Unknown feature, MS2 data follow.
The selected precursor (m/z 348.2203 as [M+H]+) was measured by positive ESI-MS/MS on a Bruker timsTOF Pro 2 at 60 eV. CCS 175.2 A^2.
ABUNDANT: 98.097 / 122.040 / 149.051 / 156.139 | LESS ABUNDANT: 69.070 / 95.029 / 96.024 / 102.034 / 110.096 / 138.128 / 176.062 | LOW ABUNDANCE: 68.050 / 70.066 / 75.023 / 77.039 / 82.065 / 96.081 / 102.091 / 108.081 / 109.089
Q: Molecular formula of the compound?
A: C18H26FN5O
Q: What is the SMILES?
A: CC(O)CN1CCC(CNCc2ccc(-n3cncn3)c(F)c2)CC1
